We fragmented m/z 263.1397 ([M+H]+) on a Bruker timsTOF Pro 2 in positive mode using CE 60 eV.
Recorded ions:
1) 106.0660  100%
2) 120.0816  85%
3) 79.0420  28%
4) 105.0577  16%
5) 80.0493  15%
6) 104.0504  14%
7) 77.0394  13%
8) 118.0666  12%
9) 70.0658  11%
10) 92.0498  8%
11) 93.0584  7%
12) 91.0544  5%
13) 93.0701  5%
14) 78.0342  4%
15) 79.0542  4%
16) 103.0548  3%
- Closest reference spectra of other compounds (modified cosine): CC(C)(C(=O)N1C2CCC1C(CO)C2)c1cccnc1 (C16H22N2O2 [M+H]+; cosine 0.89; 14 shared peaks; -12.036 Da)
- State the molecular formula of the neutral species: C14H18N2O3
- Note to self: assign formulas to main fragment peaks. 120.0816 C8H10N+; 106.0660 C7H8N+; 79.0420 C5H5N+
- Characteristic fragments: 70.0658 = pyrrolinium (proline/pyrrolidine immonium)
- Unsaturation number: 7
- What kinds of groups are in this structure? carboxylic acid, amide, pyridine, pyrrolidine
- SMILES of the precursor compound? CC(CC(=O)N1CCCC1C(=O)O)c1ccncc1
